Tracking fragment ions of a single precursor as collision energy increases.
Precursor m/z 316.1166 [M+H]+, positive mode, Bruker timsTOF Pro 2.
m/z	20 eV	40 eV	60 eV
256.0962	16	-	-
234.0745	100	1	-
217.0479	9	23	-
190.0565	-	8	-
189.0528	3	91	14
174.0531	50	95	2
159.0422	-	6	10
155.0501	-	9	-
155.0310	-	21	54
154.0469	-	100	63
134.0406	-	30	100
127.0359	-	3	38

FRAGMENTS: 256.0962 C15H14NO3+; 234.0745 C10H11F3NO2+; 217.0479 C10H8F3O2+; 189.0528 C9H8F3O+; 174.0531 C8H7F3N+; 127.0359 C7H5F2+
FORMULA: C15H16F3NO3
SMILES: COC(=O)C(NC(=O)C1CCC1)c1ccccc1C(F)(F)F
NAME: methyl 2-(cyclobutylformamido)-2-[2-(trifluoromethyl)phenyl]acetate
